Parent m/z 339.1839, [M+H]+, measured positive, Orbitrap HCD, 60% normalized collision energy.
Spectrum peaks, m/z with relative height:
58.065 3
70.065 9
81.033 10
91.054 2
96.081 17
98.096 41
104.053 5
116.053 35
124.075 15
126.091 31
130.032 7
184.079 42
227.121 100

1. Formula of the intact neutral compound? C16H26N4O2S
2. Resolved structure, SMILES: CC(C)c1noc(CN2CCCC(C(=O)N3CCSCC3)C2)n1
3. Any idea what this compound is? 4-(1-{[3-(propan-2-yl)-1,2,4-oxadiazol-5-yl]methyl}piperidine-3-carbonyl)thiomorpholine
